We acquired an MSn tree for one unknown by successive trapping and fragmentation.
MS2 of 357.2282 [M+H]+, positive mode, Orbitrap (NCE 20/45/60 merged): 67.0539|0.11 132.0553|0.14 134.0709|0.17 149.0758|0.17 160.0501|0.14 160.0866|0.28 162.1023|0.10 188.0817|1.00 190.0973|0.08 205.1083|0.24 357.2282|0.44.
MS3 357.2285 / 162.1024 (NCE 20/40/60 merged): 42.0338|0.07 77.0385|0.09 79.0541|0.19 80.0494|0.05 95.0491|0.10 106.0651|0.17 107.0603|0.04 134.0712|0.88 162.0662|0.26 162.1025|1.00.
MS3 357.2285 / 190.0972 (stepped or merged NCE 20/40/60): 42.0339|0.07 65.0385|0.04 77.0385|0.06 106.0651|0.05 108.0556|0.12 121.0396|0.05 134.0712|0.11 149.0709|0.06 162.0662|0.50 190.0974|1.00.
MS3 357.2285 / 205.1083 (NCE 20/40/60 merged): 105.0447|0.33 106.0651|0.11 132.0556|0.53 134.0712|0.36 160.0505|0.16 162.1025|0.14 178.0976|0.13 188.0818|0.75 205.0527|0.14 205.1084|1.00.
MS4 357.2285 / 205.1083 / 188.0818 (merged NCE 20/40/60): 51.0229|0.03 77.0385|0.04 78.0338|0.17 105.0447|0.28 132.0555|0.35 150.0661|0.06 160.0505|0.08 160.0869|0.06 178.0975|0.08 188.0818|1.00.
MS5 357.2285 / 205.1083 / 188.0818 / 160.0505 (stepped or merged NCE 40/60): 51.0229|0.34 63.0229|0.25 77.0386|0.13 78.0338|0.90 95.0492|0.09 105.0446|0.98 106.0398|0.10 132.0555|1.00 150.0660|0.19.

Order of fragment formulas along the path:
C20H29N4O2+, minus C11H17NO2 gives C9H12N3+
C20H29N4O2+, minus C10H17NO gives C10H12N3O+
C20H29N4O2+, minus C10H16O gives C10H13N4O+, minus H3N gives C10H10N3O+, minus C2H4 gives C8H6N3O+
1. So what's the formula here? C20H28N4O2
2. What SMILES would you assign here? CCn1ncc2cc(C(=O)NC3CCC4(CCOCC4)CC3)c(C)nc21
